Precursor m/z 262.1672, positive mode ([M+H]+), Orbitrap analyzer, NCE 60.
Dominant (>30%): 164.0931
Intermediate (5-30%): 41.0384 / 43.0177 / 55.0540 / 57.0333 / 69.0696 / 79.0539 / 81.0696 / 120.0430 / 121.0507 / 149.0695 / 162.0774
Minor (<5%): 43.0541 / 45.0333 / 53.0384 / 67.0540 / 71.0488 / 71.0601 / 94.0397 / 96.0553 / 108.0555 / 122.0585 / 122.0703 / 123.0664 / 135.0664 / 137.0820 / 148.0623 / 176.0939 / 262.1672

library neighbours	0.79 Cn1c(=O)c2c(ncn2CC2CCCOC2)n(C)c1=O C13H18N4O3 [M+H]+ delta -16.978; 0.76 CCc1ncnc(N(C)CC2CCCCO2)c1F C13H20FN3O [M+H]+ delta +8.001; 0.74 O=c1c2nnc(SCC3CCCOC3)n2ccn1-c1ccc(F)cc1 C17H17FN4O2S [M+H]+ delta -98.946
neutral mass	261.1590
candidate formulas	C10H20FN5O2 (-0.7 ppm), C11H24N3O2P (-2.6 ppm), C13H19N5O (+3.7 ppm); 4 CHNOPSFCl formulas within 5 ppm
formula	C13H19N5O
smiles	CN(C)c1ncnc2c1ncn2CC1CCCOC1
